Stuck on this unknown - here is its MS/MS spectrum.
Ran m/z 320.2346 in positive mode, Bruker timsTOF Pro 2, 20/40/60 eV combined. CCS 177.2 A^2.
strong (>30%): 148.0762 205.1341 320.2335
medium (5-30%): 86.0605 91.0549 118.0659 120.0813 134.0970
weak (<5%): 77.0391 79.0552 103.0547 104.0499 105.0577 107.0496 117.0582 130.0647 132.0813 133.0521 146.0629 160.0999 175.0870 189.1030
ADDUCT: [M+H]+
PRECURSOR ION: C18H30N3O2+
FRAGMENTS: 205.1341 C12H17N2O+; 148.0762 C9H10NO+; 134.0970 C9H12N+; 120.0813 C8H10N+; 91.0549 C7H7+
FORMULA: C18H29N3O2
NAME: 2-(dimethylamino)-N-{2-[(2R,6S)-2,6-dimethylmorpholin-4-yl]ethyl}-N-methylbenzamide
SMILES: CC1CN(CCN(C)C(=O)c2ccccc2N(C)C)CC(C)O1
